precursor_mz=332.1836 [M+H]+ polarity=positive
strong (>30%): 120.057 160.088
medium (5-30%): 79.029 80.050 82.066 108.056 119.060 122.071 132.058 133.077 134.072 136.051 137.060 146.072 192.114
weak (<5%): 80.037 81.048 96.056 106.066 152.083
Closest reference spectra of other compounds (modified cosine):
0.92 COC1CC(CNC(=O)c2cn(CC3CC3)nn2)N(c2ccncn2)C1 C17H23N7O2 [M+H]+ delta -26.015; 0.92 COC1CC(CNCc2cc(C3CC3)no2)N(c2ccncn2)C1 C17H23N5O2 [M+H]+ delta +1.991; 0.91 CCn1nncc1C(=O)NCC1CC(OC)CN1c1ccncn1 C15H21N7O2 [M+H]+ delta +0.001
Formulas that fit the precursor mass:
C15H21N7O2 (+2.0 ppm), C12H25ClF3N5 (+3.8 ppm), C17H30ClNOS (+8.0 ppm); 32 CHNOPSFCl formulas within 10 ppm
What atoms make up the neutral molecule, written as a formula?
C15H21N7O2
Identify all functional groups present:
amide, methoxy, pyrrolidine, pyrimidine
Proposed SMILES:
CCn1cc(C(=O)NCC2CC(OC)CN2c2ccncn2)nn1
MS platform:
Bruker timsTOF Pro 2
Energy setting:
60 eV
CCS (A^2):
181.7
